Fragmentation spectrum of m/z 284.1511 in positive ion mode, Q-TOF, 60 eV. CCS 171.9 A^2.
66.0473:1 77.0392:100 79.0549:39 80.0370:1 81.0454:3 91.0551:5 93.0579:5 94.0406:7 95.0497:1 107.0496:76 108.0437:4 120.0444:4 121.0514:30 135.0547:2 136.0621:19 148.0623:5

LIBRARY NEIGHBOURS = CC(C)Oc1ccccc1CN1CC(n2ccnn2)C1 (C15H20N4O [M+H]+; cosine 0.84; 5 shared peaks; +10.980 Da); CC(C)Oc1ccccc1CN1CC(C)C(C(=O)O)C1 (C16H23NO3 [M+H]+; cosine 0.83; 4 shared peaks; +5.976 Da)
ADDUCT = [M+H]+
CANDIDATE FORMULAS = C7H19ClFN9 (+0.8 ppm), C15H17N5O (+1.8 ppm), C11H25NO5S (-5.4 ppm), C10H23FN3O3P (-8.1 ppm); 16 CHNOPSFCl formulas within 10 ppm
FORMULA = C15H17N5O
FRAGMENTS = 107.0496 C7H7O+, 79.0549 C6H7+, 77.0392 C6H5+
SMILES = CC(C)Oc1ccccc1CNc1ccc2nncn2n1
